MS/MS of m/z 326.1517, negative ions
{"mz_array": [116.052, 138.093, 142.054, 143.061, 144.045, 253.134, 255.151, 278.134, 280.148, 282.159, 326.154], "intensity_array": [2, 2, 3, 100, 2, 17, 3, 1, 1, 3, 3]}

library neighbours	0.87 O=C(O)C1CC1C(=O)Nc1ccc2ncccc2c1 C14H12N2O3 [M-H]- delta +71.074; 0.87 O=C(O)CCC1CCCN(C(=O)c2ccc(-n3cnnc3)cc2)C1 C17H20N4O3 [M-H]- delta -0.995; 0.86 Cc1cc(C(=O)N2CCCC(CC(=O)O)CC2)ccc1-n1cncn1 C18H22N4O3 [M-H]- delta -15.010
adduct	[M-H]-
formula	C18H21N3O3
fragments	282.159 C17H20N3O-, 253.134 C16H17N2O-, 143.061 C9H7N2-, 142.054 C9H6N2-
smiles	O=C(O)CCC1CCCN(C(=O)c2ccc(-n3cccn3)cc2)C1
instrument	Bruker timsTOF Pro 2
collision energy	40 eV
ccs	188.8
